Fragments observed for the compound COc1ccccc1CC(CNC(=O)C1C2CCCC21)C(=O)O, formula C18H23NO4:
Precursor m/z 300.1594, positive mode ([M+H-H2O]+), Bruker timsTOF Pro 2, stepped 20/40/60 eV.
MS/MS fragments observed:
91.0553 <100> = C7H7+
169.0989 <52>
175.0740 <46> = C11H11O2+
Collision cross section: 170.3
